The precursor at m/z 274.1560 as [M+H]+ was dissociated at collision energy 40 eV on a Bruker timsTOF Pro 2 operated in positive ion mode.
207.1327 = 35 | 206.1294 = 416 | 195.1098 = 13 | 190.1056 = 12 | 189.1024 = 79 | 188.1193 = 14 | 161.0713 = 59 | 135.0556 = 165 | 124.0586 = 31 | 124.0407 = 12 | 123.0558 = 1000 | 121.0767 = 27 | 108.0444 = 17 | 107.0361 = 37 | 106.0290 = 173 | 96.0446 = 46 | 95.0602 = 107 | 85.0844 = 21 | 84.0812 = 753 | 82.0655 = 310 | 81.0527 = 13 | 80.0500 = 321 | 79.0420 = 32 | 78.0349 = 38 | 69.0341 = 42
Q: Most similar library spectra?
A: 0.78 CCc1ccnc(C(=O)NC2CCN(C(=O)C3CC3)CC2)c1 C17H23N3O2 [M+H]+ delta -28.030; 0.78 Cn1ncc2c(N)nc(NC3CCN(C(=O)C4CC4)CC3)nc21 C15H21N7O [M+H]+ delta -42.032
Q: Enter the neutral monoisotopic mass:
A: 273.1477
Q: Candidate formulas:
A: C10H22F3N3S (+0.3 ppm), C15H19N3O2 (+3.6 ppm), C12H23N3O2S (-8.7 ppm), C10H17F2N7 (-9.6 ppm); 14 CHNOPSFCl formulas within 10 ppm
Q: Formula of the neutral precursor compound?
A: C15H19N3O2
Q: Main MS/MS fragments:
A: 206.1294 C11H16N3O+; 123.0558 C6H7N2O+; 84.0812 C5H10N+
Q: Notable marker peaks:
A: 84.0812 = tetrahydropyridinium (piperidine type)
Q: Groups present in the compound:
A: amide; pyridine; piperidine
Q: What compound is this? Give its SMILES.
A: O=C(NC1CCN(C(=O)C2CC2)CC1)c1ccncc1
